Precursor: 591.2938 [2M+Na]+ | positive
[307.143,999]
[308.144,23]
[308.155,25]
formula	C17H20N2O2
precursor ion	C34H40N4NaO4+
fragments	307.143 C17H20N2NaO2+
rdbe	9
instrument	Bruker timsTOF Pro 2
collision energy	20 eV
ccs	225.9
